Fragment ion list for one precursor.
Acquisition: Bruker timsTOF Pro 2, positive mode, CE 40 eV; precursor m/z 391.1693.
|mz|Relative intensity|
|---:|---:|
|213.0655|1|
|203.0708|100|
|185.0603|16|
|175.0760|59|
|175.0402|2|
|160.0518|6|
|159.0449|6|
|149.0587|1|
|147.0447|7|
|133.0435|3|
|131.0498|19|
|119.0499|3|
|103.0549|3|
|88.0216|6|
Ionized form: [M+H]+. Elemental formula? C20H26N2O4S. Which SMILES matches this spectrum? CC(C)(C)NC(=O)C1CSCN1C(=O)C1CC1c1ccc2c(c1)OCCO2.
